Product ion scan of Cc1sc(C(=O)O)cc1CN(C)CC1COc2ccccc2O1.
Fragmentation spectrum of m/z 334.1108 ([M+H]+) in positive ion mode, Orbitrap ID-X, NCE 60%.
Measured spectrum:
mz,intensity
155.016,999
127.021,221
67.054,114
111.026,102
137.005,96
95.049,85
109.010,69
44.979,42
78.046,37
65.038,33
77.038,30
99.026,23
85.010,22
